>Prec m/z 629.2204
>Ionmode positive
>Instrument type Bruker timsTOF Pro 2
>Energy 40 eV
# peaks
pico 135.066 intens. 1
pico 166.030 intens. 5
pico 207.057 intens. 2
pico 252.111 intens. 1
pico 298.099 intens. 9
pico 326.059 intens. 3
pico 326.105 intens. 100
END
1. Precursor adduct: [2M+Na]+
2. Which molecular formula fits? C14H17N5OS
3. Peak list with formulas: 326.105 C14H17N5NaOS+; 166.030 C6H9NNaOS+
4. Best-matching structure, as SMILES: O=C1NCCCCC1SCc1nnnn1-c1ccccc1
5. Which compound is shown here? 3-{[(1-phenyl-1H-1,2,3,4-tetrazol-5-yl)methyl]sulfanyl}azepan-2-one
